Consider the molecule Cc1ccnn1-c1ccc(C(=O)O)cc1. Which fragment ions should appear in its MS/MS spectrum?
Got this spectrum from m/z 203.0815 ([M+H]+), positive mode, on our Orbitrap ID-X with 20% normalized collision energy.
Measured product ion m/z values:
118.0650 (0.02) 159.0916 (0.10)[C10H11N2+] 203.0815 (1.00)[C11H11N2O2+]
